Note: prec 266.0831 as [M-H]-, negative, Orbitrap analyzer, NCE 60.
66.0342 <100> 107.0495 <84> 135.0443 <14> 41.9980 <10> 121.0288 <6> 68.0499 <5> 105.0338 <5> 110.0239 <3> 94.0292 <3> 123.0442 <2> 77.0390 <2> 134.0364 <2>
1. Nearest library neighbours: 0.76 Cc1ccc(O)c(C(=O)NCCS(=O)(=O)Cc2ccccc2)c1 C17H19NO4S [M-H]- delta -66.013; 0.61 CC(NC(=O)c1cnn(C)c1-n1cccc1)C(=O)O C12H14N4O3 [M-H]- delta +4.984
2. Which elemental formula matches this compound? C13H14FNO4
3. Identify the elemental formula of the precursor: C13H13FNO4-
4. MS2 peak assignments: 135.0443 C8H7O2-, 110.0239 C5H4NO2-, 107.0495 C7H7O-, 105.0338 C7H5O-, 68.0499 C4H6N-, 66.0342 C4H4N-, 41.9980 CNO-
5. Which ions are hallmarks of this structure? 41.9980 = cyanate
6. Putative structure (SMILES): O=C(O)C1CC(F)CN1C(=O)OCc1ccccc1
